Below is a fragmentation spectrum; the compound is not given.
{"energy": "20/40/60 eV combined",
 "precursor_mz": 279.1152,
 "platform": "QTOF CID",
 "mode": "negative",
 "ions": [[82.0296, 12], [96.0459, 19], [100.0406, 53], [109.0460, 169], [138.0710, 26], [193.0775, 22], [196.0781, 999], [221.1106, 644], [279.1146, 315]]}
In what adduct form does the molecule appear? [M-H]-
What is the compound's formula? C14H17FN2O3
Resolved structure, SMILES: Cc1ccc(CNC(=O)CN2CCOCC2=O)cc1F
